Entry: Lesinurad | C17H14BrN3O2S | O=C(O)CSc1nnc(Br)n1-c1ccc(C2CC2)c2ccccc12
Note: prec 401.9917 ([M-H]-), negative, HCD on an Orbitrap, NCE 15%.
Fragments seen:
{"ions": [[176.900, 1000], [358.000, 264], [78.919, 82], [343.984, 30], [401.990, 26]]}
